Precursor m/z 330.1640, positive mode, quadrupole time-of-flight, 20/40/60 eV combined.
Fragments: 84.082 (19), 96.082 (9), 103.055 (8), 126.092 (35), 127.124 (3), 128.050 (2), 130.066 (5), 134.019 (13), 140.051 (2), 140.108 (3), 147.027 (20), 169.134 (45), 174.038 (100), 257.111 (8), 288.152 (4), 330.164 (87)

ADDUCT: [M+H]+
FORMULA: C18H23N3OS
SMILES: CC(=O)N(C)C1CCN(Cc2ncc(-c3ccccc3)s2)CC1
